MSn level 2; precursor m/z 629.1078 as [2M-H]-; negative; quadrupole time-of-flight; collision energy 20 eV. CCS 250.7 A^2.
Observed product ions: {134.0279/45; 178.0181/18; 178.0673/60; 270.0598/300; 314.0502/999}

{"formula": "C13H14FNO5S", "smiles": "O=C(O)C1CS(=O)(=O)CCN1C(=O)Cc1ccc(F)cc1", "name": "4-[2-(4-fluorophenyl)acetyl]-1,1-dioxo-1lambda6-thiomorpholine-3-carboxylic acid"}
